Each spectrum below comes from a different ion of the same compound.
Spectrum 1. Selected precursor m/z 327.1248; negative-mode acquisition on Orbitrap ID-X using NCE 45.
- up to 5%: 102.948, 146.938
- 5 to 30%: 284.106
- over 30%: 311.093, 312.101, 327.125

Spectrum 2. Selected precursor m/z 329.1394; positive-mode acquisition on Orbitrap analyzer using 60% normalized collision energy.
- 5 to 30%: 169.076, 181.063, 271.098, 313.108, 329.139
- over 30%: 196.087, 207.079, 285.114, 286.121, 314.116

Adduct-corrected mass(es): 328.1321 from 327.1248 as [M-H]-; 328.1321 from 329.1394 as [M+H]+.
1. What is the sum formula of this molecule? C20H16N4O
2. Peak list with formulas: from the [M-H]- precursor, 312.101 C19H12N4O-; 311.093 C19H11N4O-
3. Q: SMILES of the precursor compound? COc1cccc(Nc2cc(C)c(C#N)c3nc4ccccc4n23)c1
